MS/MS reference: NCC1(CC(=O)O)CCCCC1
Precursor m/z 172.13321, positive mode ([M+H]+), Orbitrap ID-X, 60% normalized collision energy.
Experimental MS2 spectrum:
55.01771, 100 / 67.05403, 76 / 95.08533, 57 / 91.05403, 38 / 93.06969, 22 / 55.05409, 14 /
81.06966, 9 / 109.10099, 8 / 95.04896, 7 / 119.08546, 6 / 69.06967, 5 / 41.03854, 4 /
79.05403, 4 / 137.09602, 3 / 65.03840, 3 / 136.11206, 2 / 110.09638, 2
